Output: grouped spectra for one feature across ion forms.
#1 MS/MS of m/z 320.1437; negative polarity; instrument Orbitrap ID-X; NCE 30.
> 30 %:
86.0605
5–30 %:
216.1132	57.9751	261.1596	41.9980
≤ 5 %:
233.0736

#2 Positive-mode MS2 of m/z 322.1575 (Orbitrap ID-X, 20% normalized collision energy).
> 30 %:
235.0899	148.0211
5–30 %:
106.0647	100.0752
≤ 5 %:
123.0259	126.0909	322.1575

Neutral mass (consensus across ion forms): 321.1510 from 320.1437 as [M-H]-; 321.1502 from 322.1575 as [M+H]+
Elemental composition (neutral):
C16H23N3O2S
Write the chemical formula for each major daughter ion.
from the [M-H]- precursor, 86.0605 C4H8NO-; 57.9751 CNS-; 41.9980 CNO-
Suggested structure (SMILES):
CCCC(=O)NC(=S)Nc1ccc(CN2CCOCC2)cc1
